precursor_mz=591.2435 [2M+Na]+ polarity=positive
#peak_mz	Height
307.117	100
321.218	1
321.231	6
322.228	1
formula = C15H16N4O2
fragments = 307.117 C15H16N4NaO2+
instrument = Bruker timsTOF Pro 2
collision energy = 20 eV
ccs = 242.0
